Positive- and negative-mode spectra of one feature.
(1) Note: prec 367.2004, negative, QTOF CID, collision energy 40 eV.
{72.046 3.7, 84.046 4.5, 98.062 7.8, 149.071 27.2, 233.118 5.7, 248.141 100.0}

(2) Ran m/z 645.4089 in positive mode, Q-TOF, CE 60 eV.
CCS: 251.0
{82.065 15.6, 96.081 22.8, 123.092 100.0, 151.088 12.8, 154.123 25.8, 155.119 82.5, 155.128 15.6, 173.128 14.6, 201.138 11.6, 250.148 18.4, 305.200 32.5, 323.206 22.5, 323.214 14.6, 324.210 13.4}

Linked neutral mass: 322.2022 from 367.2004 as [M+HCOO]-; 322.2008 from 645.4089 as [2M+H]+
formula	C16H26N4O3
fragments	from the [2M+H]+ precursor, 323.206 C16H27N4O3+, 155.119 C8H15N2O+, 123.092 C7H11N2+, 96.081 C6H10N+, 82.065 C5H8N+
smiles	CNC(=O)CC1(O)CCCN(C(=O)Cc2c(C)nn(C)c2C)C1
